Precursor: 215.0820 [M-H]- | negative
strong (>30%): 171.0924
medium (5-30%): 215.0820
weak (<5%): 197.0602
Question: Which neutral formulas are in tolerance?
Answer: C9H16ClF3 (+0.1 ppm), C7H13ClN6 (+1.2 ppm), C12H12N2O2 (-2.8 ppm); 4 CHNOPSFCl formulas within 5 ppm
Question: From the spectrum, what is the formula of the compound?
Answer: C12H12N2O2
Question: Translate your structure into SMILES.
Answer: [nH]1c(-c2cccc(C)c2)nc(C(=O)O)c1C
Question: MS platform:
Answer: Orbitrap ID-X
Question: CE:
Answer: 20% (normalized)
